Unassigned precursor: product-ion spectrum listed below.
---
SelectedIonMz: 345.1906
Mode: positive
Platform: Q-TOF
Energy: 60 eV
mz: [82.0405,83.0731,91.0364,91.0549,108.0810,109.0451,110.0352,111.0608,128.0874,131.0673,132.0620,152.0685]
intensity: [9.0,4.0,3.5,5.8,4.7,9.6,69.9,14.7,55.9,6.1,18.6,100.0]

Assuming [M+H]+, subtracting the adduct gives 345.1906 - 1.0073 = 344.1833 Da for the neutral.
Elemental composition C16H23F3N4O (+2.7 ppm, RDBE 6), picked from 44 formulas within 10 ppm.
My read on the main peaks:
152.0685 C6H9F3N+, loss of C10H15N3O
132.0620 C6H8F2N+, loss of C10H16FN3O
128.0874 C7H11FN+, loss of C9H13F2N3O
111.0608 C7H8F+, loss of C9H16F2N4O
110.0352 C4H4N3O+, loss of C12H20F3N
The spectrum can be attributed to N-[1-(1-cyclopropylethyl)-1H-pyrazol-4-yl]-2,2-dimethyl-3-(trifluoromethyl)pyrrolidine-1-carboxamide, C16H23F3N4O, CC(C1CC1)n1cc(NC(=O)N2CCC(C(F)(F)F)C2(C)C)cn1.
